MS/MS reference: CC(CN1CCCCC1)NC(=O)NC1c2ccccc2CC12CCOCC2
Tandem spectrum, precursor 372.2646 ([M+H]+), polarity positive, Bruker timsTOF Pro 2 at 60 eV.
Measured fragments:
126.1282 (69), 128.0624 (66), 131.0858 (23), 141.0703 (37), 143.0860 (100), 154.0779 (30), 169.1013 (15)
CCS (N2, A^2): 194.2
